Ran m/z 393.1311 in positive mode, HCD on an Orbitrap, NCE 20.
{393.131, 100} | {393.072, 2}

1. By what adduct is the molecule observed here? [M+H]+
2. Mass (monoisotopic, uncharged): 392.1242
3. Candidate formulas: C14H19F3N6O2S (-1.0 ppm), C13H22Cl2N8O2 (-1.2 ppm), C13H26F2N2O5S2 (-3.3 ppm), C14H30FO5PS2 (-4.6 ppm); 80 CHNOPSFCl formulas within 5 ppm
4. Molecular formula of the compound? C14H19F3N6O2S
